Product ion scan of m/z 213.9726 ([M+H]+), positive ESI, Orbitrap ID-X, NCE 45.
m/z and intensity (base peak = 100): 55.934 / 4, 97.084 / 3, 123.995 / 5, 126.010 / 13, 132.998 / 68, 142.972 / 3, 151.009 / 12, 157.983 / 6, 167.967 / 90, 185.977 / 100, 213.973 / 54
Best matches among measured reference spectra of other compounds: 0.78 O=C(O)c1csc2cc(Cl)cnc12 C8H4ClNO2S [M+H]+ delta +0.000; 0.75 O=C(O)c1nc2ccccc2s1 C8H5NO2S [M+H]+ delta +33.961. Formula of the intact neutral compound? C8H4ClNO2S. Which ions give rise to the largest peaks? 185.977 C7H5ClNOS+; 167.967 C7H3ClNS+; 151.009 C7H5NOS+; 132.998 C7H3NS+. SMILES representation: O=C(O)c1nc2cc(Cl)ccc2s1.
